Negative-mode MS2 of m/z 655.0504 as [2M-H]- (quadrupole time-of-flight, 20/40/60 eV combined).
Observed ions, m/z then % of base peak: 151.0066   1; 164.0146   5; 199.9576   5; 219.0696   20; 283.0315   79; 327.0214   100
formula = C13H13ClN2O4S
fragments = 199.9576 C7H3ClNO2S-
smiles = CC1CN(S(=O)(=O)c2ccc(C#N)c(Cl)c2)CC1C(=O)O
